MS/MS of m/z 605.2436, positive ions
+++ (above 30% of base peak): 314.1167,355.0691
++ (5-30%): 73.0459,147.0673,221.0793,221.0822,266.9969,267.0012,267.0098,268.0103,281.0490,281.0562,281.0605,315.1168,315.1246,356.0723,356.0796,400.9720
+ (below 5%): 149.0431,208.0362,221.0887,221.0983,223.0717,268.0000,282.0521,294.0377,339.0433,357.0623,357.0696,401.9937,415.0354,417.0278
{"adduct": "[2M+Na]+", "formula": "C16H18FNO3", "groups": "amide; alcohol; benzene ring; pyrrolidine; furan", "smiles": "CCc1ccc2occ(C(=O)N3CC(F)CC3CO)c2c1", "name": "[(2S,4S)-1-(5-ethyl-1-benzofuran-3-carbonyl)-4-fluoropyrrolidin-2-yl]methanol", "instrument": "Bruker timsTOF Pro 2", "collision_energy": "40 eV", "ccs": "229.9"}
